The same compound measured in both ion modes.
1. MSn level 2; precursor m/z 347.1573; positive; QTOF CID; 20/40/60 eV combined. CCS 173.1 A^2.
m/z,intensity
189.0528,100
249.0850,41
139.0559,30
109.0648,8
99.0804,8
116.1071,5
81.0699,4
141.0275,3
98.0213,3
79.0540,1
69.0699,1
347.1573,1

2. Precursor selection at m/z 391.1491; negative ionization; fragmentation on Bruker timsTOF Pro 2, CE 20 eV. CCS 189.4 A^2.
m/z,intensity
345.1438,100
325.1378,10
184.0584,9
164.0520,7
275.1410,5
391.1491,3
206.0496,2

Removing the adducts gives 346.1500 from 347.1573 as [M+H]+, 346.1509 from 391.1491 as [M+HCOO]-.
Q: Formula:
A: C16H21F3N2O3
Q: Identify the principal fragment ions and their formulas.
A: from the [M+H]+ precursor, 249.0850 C10H12F3N2O2+, 189.0528 C9H8F3O+, 116.1071 C6H14NO+, 109.0648 C7H9O+, 99.0804 C6H11O+
Q: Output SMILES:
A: COc1ccc(C(NC(=O)NC2(C)CCOCC2)C(F)(F)F)cc1
Q: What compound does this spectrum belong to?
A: 1-(4-methyloxan-4-yl)-3-[2,2,2-trifluoro-1-(4-methoxyphenyl)ethyl]urea
